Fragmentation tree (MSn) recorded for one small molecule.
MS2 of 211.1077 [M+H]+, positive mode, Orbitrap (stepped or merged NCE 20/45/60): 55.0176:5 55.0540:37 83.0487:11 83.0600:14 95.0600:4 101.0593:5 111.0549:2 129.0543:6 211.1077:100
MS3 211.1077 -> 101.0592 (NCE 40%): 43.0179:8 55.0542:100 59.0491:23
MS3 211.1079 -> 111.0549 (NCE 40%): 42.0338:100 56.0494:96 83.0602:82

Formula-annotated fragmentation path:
C10H15N2O3+ -(C5H6N2O)-> C5H9O2+
C10H15N2O3+ -(C5H8O2)-> C5H7N2O+
1. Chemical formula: C10H14N2O3
2. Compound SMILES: Cn1cc(C2OCCCC2C(=O)O)cn1
